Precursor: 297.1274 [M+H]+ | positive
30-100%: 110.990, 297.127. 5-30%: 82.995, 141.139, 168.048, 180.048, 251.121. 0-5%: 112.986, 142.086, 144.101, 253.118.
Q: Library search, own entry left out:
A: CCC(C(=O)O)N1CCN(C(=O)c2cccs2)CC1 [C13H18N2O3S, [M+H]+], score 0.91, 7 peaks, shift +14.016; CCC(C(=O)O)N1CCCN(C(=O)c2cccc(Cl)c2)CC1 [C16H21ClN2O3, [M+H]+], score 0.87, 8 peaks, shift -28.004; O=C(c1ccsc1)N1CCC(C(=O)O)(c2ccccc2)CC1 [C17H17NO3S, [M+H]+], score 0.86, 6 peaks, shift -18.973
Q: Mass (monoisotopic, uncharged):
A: 296.1195
Q: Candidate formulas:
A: C14H20N2O3S (+2.2 ppm), C11H18F6O2 (-3.3 ppm), C17H16F4 (+4.4 ppm), C16H21ClO3 (+7.4 ppm); 32 CHNOPSFCl formulas within 10 ppm
Q: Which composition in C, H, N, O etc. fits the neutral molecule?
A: C14H20N2O3S
Q: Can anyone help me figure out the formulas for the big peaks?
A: 251.121 C13H19N2OS+, 180.048 C9H10NOS+, 168.048 C8H10NOS+, 141.139 C8H17N2+, 110.990 C5H3OS+, 82.995 C4H3S+
Q: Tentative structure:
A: CCC(C(=O)O)N1CCCN(C(=O)c2ccsc2)CC1
Q: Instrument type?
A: Bruker timsTOF Pro 2
Q: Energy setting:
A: 20/40/60 eV combined
Q: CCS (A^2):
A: 164.2
